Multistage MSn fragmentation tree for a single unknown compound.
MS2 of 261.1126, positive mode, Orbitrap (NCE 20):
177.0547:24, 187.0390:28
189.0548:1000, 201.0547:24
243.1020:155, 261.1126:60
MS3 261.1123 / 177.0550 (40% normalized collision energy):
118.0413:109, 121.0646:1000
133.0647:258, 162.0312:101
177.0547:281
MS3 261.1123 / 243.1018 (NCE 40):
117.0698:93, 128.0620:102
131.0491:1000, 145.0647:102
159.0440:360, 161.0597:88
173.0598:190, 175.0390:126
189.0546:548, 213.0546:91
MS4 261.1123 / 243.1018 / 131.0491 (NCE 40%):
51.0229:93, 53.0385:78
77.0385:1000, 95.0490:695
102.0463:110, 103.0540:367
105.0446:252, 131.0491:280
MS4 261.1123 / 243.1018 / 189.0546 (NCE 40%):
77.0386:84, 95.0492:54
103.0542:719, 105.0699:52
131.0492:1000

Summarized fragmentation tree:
C15H17O4+, minus C5H8O gives C10H9O3+
C15H17O4+, minus H2O gives C15H15O3+, minus C6H8O2 gives C9H7O+
C15H17O4+, minus H2O gives C15H15O3+, minus C4H6 gives C11H9O3+
What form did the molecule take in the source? [M+H-H2O]+. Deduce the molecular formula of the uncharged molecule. C15H18O5. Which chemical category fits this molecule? Phenylpropanoids and polyketides / Coumarins and derivatives. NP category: Shikimates and Phenylpropanoids; Coumarins. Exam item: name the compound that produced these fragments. Meranzin. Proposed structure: c1(=O)ccc2ccc(OC)c(CC(O)C(C)(C)O)c2o1.
